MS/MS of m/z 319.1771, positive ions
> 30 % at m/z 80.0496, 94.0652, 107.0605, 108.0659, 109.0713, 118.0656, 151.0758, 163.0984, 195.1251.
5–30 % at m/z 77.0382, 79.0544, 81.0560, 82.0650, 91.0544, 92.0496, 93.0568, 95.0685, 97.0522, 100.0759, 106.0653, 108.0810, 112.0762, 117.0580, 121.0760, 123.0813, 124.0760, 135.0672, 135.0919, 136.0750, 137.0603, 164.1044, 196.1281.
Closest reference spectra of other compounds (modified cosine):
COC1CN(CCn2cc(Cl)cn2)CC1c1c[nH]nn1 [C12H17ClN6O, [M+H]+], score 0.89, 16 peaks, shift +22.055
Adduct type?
[M+H]+
Possible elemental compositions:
C9H22N10OS (-0.2 ppm), C16H22N4O3 (+2.0 ppm), C16H30O2S2 (+3.5 ppm); 23 CHNOPSFCl formulas within 10 ppm
Molecular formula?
C16H22N4O3
Molecular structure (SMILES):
COc1cccc(OCCN2CC(OC)C(c3c[nH]nn3)C2)c1
Instrument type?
Bruker timsTOF Pro 2
Energy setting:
40 eV
Collision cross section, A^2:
177.7
